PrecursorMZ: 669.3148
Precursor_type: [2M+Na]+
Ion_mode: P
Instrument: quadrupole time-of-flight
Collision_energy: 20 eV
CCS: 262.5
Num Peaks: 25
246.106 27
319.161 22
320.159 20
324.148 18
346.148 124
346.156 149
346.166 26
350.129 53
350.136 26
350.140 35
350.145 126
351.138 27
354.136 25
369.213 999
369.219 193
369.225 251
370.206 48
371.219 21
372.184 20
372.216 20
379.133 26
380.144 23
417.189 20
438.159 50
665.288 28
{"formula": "C19H21N3O2", "precursor_ion": "C38H42N6NaO4+", "smiles": "CNC(=O)c1cccc(NC(=O)CN2c3ccccc3CC2C)c1"}
